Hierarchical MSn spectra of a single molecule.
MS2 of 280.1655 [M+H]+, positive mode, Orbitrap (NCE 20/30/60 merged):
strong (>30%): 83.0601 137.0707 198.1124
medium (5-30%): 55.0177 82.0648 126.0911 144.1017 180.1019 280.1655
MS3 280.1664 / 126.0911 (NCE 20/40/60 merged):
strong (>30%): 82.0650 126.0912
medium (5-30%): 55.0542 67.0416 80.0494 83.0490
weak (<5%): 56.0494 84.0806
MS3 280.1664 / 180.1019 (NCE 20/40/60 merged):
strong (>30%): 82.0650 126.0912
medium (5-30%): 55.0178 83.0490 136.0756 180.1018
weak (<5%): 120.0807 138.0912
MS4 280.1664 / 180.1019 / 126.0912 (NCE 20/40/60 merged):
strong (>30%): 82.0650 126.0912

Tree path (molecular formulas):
C14H22N3O3+, minus C7H10N2O2 gives C7H12NO+
C14H22N3O3+, minus C4H8N2O gives C10H14NO2+, minus C3H2O gives C7H12NO+
Formula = C14H21N3O3
Smiles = n1cc(C)cn1CCC(=O)N1CCC(CC(=O)O)CC1
